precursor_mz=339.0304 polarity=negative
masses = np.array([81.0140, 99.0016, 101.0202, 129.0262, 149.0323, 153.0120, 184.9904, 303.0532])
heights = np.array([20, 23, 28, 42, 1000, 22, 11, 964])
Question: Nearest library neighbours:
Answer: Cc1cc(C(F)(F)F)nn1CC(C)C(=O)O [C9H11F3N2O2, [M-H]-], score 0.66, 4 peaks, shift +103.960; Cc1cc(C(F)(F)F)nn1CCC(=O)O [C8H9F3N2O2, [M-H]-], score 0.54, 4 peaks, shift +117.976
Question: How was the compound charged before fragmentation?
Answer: [M+Cl]-
Question: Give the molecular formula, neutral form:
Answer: C11H11F3N4OS
Question: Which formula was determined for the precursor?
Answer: C11H11ClF3N4OS-
Question: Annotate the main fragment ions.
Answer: 303.0532 C11H10F3N4OS-
Question: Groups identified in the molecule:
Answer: amide, pyrazole, thiazole, trifluoromethyl
Question: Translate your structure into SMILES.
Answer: Cc1cc(C(F)(F)F)nn1CCC(=O)Nc1nccs1
Question: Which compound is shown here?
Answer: 3-[5-methyl-3-(trifluoromethyl)-1H-pyrazol-1-yl]-N-(1,3-thiazol-2-yl)propanamide
Question: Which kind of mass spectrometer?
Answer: Orbitrap ID-X
Question: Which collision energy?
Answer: stepped or merged NCE 15/20/60
